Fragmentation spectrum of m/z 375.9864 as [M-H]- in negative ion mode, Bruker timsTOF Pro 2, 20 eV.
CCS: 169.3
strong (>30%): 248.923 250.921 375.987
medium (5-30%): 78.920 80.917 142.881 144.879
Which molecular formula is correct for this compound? C13H16BrNO5S
Structural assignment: c1(OC)ccc(Br)c(S(=O)(=O)N2CCCCC2C(=O)O)c1
